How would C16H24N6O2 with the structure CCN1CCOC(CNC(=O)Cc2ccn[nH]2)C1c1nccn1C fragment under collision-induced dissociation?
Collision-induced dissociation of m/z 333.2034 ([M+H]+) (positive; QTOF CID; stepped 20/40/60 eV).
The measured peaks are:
> 30 %:
126.092 [C7H12NO+]
5–30 %:
333.204 [C16H25N6O2+]	251.151 [C12H19N4O2+]	98.061 [C5H8NO+]
